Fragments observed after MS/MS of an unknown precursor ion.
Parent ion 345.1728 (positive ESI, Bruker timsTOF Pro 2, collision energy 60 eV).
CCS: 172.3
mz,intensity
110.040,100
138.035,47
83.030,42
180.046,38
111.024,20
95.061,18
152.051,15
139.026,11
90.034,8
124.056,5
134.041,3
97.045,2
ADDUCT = [M+H]+
PRECURSOR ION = C18H22FN4O2+
FRAGMENTS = 180.046 C9H7FNO2+, 152.051 C8H7FNO+, 138.035 C7H5FNO+, 124.056 C7H7FN+, 110.040 C6H5FN+, 95.061 C5H7N2+, 90.034 C6H4N+
FORMULA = C18H21FN4O2
SMILES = CC(=O)Nc1ccc(F)c(C(=O)N2CCC(Cc3cnn(C)c3)C2)c1
NAME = N-(4-fluoro-3-{3-[(1-methyl-1H-pyrazol-4-yl)methyl]pyrrolidine-1-carbonyl}phenyl)acetamide
